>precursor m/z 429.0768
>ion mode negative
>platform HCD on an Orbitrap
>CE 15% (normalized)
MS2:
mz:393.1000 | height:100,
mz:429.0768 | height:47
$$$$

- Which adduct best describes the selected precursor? [M+Cl]-
- Suggest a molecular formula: C18H17F3N4OS
- Structure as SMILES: Cc1cc(C)n(C(CNC(=O)c2ccc(C(F)(F)F)nc2)c2ccsc2)n1
